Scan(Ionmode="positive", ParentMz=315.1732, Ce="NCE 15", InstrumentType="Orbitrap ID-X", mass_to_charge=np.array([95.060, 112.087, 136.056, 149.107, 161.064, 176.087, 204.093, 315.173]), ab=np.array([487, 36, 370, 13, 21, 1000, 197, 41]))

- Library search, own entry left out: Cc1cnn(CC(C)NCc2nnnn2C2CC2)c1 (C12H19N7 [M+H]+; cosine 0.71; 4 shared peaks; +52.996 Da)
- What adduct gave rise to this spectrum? [M+H]+
- Monoisotopic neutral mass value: 314.1655
- Formula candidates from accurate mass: C10H27ClN6OS (+1.2 ppm), C16H19FN6 (+1.3 ppm), C15H23F5O (-3.1 ppm), C8H26N8OS2 (-3.7 ppm); 18 CHNOPSFCl formulas within 5 ppm
- Anyone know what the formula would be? C16H19FN6
- Label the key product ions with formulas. 204.093 C11H11FN3+, 112.087 C5H10N3+, 95.060 C5H7N2+
- Enter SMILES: Cc1c(C(C)NCc2cnn(C)c2)nnn1-c1ccc(F)cc1
